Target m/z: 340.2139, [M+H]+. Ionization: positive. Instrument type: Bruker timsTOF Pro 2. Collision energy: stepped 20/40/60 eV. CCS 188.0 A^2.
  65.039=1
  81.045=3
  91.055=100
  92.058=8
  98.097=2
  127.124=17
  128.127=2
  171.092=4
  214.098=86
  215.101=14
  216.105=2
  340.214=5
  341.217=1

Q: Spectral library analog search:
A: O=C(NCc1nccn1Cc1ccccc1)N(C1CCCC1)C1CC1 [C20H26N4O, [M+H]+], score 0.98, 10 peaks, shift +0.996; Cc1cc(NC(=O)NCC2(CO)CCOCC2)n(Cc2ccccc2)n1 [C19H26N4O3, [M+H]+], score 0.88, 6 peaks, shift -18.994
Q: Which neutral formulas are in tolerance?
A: C11H27ClFN9 (+1.3 ppm), C19H25N5O (+2.1 ppm), C15H33NO5S (-3.9 ppm), C12H30N5O4P (+9.1 ppm); 21 CHNOPSFCl formulas within 10 ppm
Q: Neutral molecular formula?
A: C19H25N5O
Q: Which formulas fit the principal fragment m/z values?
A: 214.098 C12H12N3O+; 171.092 C11H11N2+; 127.124 C7H15N2+; 91.055 C7H7+
Q: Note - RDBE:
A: 10
Q: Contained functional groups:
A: tertiary amine, urea, benzene ring, piperazine, imidazole
Q: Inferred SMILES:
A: C(c1ccccc1)n1ccnc1CNC(=O)N1CCN(C2CC2)CC1
